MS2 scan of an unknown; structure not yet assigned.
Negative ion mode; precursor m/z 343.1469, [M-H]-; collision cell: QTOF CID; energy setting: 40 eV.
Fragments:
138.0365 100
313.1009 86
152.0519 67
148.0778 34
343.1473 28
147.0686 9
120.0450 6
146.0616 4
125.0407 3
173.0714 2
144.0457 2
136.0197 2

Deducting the [M-H]- adduct from the precursor gives 343.1469 + 1.0073 = 344.1542 Da.
Formula: C19H21FN2O3, +1.6 ppm, RDBE 10 (one of 63 candidates at 10 ppm).
Working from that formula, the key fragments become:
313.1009 C17H14FN2O3-, loss of C2H6
152.0519 C8H7FNO-, loss of C11H13NO2
147.0686 C9H9NO-, loss of C10H11FNO2
146.0616 C9H8NO-, loss of C10H12FNO2
125.0407 C7H6FO-, loss of C12H14N2O2
120.0450 C7H6NO-, loss of C12H14FNO2
In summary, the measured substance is COc1ccc(C(C)NC(=O)c2cc3c([nH]c2=O)CCCC3)cc1F, of composition C19H21FN2O3.
